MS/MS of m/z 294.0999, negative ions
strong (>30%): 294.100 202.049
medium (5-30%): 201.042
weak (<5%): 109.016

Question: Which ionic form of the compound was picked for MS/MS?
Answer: [M-H]-
Question: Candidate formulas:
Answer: C15H13N5O2 (+0.9 ppm), C12H17ClF3N3 (+2.9 ppm), C10H14ClN9 (+3.8 ppm), C12H19F2NO3S (+6.1 ppm), C15H18FNO2S (+10.0 ppm); 30 CHNOPSFCl formulas within 10 ppm
Question: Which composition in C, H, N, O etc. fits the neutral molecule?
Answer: C15H13N5O2
Question: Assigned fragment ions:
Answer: 202.049 C9H6N4O2-, 201.042 C9H5N4O2-
Question: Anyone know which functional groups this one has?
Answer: amide, benzene ring, pyridine
Question: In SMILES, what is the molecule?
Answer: O=C(Nc1nnc[nH]1)c1cccc(OCc2cccnc2)c1
Question: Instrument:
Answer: Bruker timsTOF Pro 2
Question: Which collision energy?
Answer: 20 eV
Question: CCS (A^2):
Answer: 172.6
